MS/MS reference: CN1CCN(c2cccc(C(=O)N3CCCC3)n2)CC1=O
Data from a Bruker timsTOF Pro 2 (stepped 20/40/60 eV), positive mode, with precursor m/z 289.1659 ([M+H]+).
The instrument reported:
146.072(6)
160.088(14)
162.103(85)
190.098(12)
218.093(6)
218.130(16)
261.172(13)
289.167(100)
CCS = 170.3
